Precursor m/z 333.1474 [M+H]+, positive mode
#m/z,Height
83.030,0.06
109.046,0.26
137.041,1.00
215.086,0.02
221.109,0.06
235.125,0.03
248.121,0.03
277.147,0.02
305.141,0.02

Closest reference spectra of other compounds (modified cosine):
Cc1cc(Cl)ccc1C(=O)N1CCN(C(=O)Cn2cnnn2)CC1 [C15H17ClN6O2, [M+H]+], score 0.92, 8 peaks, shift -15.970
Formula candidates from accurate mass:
C16H21N4O2P (-0.3 ppm), C15H17FN6O2 (+1.3 ppm), C10H20F4N6S (-1.5 ppm), C14H24F4O2S (-9.6 ppm); 58 CHNOPSFCl formulas within 10 ppm
Which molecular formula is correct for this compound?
C15H17FN6O2
Anyone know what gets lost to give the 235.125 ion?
C2H2N4O
In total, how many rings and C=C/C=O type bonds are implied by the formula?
10
Inferred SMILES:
Cc1cccc(C(=O)N2CCN(C(=O)Cn3cnnn3)CC2)c1F
Instrument:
Bruker timsTOF Pro 2
Which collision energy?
stepped 20/40/60 eV
CCS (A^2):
171.3
